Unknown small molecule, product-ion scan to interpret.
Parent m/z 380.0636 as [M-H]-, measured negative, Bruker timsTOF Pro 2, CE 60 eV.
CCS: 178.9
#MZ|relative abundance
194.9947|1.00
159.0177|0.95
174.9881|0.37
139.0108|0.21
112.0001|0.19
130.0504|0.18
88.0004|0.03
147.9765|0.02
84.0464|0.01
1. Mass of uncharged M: 381.0703
2. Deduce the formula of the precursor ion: C14H14ClF3N3O4-
3. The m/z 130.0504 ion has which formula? C5H8NO3-
4. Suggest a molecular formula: C14H15ClF3N3O4
5. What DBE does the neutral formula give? 7
6. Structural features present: carboxylic acid; amide; pyridine; morpholine; trifluoromethyl; aryl chloride
7. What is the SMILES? C1C(C(=O)O)OCCN1C(=O)CCNc1ncc(C(F)(F)F)cc1Cl
